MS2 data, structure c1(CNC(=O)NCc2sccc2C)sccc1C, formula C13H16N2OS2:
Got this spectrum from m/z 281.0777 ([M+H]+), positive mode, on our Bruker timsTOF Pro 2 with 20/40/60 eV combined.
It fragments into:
major, >30%	111.0262 [C6H7S+]
moderate, 5-30%	67.0542,70.9947,78.0452
minor, <5%	77.0401,113.0220,113.0241,145.0668
